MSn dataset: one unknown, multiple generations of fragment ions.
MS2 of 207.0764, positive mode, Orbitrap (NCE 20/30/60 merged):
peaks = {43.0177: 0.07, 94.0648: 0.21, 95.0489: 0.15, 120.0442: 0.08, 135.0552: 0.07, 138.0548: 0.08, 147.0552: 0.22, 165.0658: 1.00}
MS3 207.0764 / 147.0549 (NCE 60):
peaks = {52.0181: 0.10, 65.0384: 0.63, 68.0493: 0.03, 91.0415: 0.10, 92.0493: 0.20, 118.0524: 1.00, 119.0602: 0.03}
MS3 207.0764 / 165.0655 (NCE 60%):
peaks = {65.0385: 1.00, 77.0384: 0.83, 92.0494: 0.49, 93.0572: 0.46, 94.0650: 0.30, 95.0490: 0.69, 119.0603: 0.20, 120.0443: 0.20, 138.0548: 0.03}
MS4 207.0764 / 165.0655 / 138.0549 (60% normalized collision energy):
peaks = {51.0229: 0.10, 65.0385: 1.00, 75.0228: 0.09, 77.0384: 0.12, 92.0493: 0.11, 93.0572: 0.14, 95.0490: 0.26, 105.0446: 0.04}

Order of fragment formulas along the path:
C10H11N2O3+, minus C2H4O2 gives C8H7N2O+
C10H11N2O3+, minus C2H2O gives C8H9N2O2+, minus CHN gives C7H8NO2+
Question: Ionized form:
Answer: [M+H]+
Question: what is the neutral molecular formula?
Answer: C10H10N2O3
Question: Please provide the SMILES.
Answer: O=C1CCNc2ccc(C(=O)O)cc2N1
